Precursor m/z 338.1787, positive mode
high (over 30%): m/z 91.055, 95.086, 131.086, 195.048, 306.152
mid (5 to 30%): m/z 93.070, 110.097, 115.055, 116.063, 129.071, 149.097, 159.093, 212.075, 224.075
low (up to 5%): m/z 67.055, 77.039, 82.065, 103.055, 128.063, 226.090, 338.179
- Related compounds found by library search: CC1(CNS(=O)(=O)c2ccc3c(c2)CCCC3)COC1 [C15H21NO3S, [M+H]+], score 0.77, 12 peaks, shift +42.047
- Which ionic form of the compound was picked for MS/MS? [M+H]+
- State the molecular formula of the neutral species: C18H27NO3S
- Precursor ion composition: C18H28NO3S+
- Do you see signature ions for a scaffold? 91.055 = benzyl/tropylium
- Structure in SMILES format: COCCC1(CNS(=O)(=O)c2ccc3c(c2)CCCC3)CCC1
- Instrument: Bruker timsTOF Pro 2
- Which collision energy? 20/40/60 eV combined
- CCS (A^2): 179.9
